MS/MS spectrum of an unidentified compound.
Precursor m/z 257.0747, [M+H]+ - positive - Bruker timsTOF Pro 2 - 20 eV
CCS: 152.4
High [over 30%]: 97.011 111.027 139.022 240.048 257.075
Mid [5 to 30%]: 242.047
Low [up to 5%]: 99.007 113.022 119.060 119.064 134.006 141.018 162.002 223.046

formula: C14H12N2OS
groups: amide, nitrile, benzene ring, thiophene
smiles: N#Cc1ccccc1NC(=O)CCc1ccsc1
name: N-(2-cyanophenyl)-3-(thiophen-3-yl)propanamide
